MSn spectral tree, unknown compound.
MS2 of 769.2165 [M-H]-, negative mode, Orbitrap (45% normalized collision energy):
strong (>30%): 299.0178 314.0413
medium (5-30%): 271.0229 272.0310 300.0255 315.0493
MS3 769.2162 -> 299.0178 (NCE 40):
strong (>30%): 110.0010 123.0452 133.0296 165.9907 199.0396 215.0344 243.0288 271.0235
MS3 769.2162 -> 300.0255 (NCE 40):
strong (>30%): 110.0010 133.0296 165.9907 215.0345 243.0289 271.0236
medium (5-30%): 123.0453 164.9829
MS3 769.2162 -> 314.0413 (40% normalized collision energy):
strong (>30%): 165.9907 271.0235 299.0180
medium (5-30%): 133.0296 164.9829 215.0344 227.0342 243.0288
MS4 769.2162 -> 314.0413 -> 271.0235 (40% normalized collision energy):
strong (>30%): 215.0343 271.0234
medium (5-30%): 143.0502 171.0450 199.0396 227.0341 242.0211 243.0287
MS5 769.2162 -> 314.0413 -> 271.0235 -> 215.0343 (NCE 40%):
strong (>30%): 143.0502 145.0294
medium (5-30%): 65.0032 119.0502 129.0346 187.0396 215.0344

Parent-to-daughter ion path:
C34H41O20- -(C19H34O13)-> C15H7O7-
C34H41O20- -(C19H33O13)-> C15H8O7-
C34H41O20- -(C18H31O13)-> C16H10O7- -(C2H3O)-> C14H7O6- -(C2O2)-> C12H7O4-
Formula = C34H42O20
Smiles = COc1c(O)cc2oc(-c3ccc(O)cc3)c(OC3OC(COC4OC(C)C(O)C(O)C4O)C(O)C(O)C3OC3OC(C)C(O)C(O)C3O)c(=O)c2c1O
